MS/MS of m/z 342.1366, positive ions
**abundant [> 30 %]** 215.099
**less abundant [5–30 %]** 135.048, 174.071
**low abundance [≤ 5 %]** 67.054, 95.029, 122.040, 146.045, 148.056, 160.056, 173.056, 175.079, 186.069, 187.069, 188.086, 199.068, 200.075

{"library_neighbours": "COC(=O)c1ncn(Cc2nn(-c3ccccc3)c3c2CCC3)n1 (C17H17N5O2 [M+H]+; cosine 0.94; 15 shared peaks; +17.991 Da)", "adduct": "[M+H]+", "candidate_formulas": "C17H16FN5O2 (+1.5 ppm), C15H26Cl2FNO2 (-9.2 ppm), C14H17F6N3 (-9.8 ppm); 55 CHNOPSFCl formulas within 10 ppm", "formula": "C17H16FN5O2", "precursor_ion": "C17H17FN5O2+", "groups": "ester, methoxy, benzene ring, pyrazole, aryl fluoride", "smiles": "COC(=O)c1ncn(Cc2nn(-c3ccc(F)cc3)c3c2CCC3)n1", "instrument": "Bruker timsTOF Pro 2", "collision_energy": "20/40/60 eV combined", "ccs": "187.7"}
